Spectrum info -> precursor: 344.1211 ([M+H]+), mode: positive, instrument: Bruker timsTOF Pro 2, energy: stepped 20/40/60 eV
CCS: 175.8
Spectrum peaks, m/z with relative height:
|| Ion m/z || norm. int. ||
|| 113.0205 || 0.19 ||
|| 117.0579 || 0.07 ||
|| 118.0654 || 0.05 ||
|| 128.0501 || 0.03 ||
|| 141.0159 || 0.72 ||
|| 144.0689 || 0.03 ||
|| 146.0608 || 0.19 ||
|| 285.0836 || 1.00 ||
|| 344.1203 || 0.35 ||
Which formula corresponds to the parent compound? C18H15F2N3O2
What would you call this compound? 2,3-difluoro-N-{1-[(methylcarbamoyl)methyl]-1H-indol-6-yl}benzamide
Output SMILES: c1cn(CC(=O)NC)c2cc(NC(=O)c3cccc(F)c3F)ccc12
